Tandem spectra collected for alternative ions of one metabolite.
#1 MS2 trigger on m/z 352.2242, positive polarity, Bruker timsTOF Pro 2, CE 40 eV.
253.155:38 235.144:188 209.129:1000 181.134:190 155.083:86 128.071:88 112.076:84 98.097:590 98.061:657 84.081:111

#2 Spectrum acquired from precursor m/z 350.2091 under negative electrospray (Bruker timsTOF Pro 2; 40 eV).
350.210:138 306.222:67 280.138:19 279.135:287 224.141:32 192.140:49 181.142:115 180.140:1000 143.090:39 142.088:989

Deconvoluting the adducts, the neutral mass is 351.2169 from 352.2242 as [M+H]+, 351.2164 from 350.2091 as [M-H]-.
Molecular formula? C18H29N3O4
Identify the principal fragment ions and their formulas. from the [M-H]- precursor, 306.222 C17H28N3O2-, 279.135 C14H19N2O4-, 192.140 C12H18NO-, 180.140 C11H18NO-, 142.088 C7H12NO2-
Which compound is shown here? 1-[1-(pyrrolidine-1-carbonyl)piperidine-3-amido]cyclohexane-1-carboxylic acid
Deduced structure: O=C(NC1(C(=O)O)CCCCC1)C1CCCN(C(=O)N2CCCC2)C1
